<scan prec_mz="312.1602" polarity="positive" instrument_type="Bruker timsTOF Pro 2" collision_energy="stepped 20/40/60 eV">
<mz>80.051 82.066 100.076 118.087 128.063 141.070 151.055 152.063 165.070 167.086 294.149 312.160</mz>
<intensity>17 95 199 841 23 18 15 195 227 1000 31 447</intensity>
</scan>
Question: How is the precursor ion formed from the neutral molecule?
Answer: [M+H]+
Question: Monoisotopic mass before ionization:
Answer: 311.1521
Question: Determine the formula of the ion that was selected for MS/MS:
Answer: C19H22NO3+
Question: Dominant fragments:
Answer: 167.086 C13H11+; 165.070 C13H9+; 152.063 C12H8+; 118.087 C5H12NO2+; 100.076 C5H10NO+
Question: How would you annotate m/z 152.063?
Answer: C12H8+
Question: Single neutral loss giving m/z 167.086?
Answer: C6H11NO3
Question: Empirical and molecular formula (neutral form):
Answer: C19H21NO3
Question: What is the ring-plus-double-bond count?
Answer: 10
Question: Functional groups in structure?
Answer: amide, alcohol, benzene ring, pyrrolidine
Question: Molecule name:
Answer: 2-{[1,1'-biphenyl]-4-yl}-1-[(2S,4R)-4-hydroxy-2-(hydroxymethyl)pyrrolidin-1-yl]ethan-1-one
Question: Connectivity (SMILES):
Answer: O=C(Cc1ccc(-c2ccccc2)cc1)N1CC(O)CC1CO
